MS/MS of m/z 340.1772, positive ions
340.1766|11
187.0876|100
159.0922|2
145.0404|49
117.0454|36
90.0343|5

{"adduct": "[M+H]+", "formula": "C18H21N5O2", "rdbe": "11", "groups": "amide; benzene ring; pyrrolidine; imidazole", "smiles": "Cc1nc(C2CCCN2C(=O)c2ccc3c(c2)ncn3C(C)C)no1", "instrument": "Bruker timsTOF Pro 2", "collision_energy": "stepped 20/40/60 eV", "ccs": "186.8"}
